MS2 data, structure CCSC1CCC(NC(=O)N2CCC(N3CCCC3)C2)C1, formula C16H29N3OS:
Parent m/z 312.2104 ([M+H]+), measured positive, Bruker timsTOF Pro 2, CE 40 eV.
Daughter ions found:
67.0550,0.04  70.0654,0.12  72.0813,0.03  82.0656,0.06  84.0809,0.06  96.0810,0.07  98.0604,0.05  112.1118,0.03  113.1078,0.40  124.1125,0.14  129.0730,0.03  139.0872,1.00  141.1393,0.20  167.1187,0.40
